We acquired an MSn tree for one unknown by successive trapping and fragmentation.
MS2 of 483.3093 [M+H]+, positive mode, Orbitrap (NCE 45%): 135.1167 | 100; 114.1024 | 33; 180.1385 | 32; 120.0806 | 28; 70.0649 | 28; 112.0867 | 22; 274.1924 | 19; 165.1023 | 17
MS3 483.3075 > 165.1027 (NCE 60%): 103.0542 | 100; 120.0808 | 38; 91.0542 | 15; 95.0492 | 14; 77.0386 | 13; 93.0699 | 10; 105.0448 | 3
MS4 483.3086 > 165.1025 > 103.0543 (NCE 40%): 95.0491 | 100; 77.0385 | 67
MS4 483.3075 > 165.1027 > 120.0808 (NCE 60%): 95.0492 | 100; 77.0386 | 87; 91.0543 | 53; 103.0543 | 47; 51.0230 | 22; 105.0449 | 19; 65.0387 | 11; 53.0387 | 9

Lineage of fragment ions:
C26H39N6O3+ -(C17H26N4O2)-> C9H13N2O+ -(CH6N2O)-> C8H7+
C26H39N6O3+ -(C17H26N4O2)-> C9H13N2O+ -(CH3NO)-> C8H10N+
- Assigned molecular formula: C26H38N6O3
- Assigned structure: NC(=O)C(Cc1ccccc1)NC(=O)C(CCCN=C(N)N)NC(=O)C12CC3CC(CC(C3)C1)C2
